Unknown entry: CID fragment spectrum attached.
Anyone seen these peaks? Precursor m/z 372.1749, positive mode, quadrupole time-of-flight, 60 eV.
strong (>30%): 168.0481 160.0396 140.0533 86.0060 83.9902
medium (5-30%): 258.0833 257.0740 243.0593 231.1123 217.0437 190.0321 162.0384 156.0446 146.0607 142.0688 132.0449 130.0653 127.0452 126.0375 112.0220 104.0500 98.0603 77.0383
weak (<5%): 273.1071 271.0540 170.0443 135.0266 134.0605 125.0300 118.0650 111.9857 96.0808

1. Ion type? [M+H]+
2. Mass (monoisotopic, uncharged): 371.1667
3. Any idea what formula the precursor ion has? C20H26N3O2S+
4. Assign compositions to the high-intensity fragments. 168.0481 C8H10NOS+; 160.0396 C9H6NO2+; 140.0533 C7H10NS+; 127.0452 C6H9NS+; 104.0500 C7H6N+; 98.0603 C5H8NO+; 86.0060 C3H4NS+; 83.9902 C3H2NS+
5. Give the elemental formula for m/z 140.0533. C7H10NS+
6. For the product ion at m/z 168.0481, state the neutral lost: C12H16N2O
7. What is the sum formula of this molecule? C20H25N3O2S
8. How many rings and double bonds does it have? 10
9. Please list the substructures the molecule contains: amide, benzene ring, pyrrolidine, thiazole
10. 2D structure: Cc1c(NC(=O)c2cnc(C(C)(C)C)s2)cccc1C(=O)N1CCCC1
11. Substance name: 2-tert-butyl-N-[2-methyl-3-(pyrrolidine-1-carbonyl)phenyl]-1,3-thiazole-5-carboxamide
